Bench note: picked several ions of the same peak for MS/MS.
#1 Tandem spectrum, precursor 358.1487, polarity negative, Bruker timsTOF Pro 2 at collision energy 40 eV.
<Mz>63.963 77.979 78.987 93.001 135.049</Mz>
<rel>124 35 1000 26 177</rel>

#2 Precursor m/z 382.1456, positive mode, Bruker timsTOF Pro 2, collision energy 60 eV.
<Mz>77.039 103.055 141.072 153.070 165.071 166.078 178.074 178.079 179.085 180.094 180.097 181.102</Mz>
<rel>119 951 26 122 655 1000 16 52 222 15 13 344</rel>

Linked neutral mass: 359.1560 from 358.1487 as [M-H]-; 359.1564 from 382.1456 as [M+Na]+
FORMULA: C20H25NO3S
FRAGMENTS: from the [M-H]- precursor, 135.049 C5H11O2S-; 78.987 CH3O2S-; 77.979 CH2O2S-; 63.963 O2S-
SMILES: CC(C)CS(=O)(=O)CC(=O)NC(C)(c1ccccc1)c1ccccc1
